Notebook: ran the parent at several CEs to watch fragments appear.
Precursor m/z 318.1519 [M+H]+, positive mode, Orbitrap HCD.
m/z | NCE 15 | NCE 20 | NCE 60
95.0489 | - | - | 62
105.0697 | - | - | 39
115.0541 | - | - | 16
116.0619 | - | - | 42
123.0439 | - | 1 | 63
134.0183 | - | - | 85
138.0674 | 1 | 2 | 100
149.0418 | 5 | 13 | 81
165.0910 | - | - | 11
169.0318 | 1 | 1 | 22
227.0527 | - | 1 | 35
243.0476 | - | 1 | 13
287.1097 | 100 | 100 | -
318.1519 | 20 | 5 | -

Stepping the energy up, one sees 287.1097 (C17H19O2S+) lose its lead to 138.0674 (C8H10O2+).
{"fragments": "287.1097 C17H19O2S+, 243.0476 C14H11O2S+, 227.0527 C14H11OS+, 169.0318 C8H9O2S+, 149.0418 C9H9S+, 138.0674 C8H10O2+, 123.0439 C7H7O2+, 116.0619 C9H8+", "formula": "C18H23NO2S", "smiles": "c1cc(Sc2ccccc2CC(C)NC)cc(OC)c1OC"}
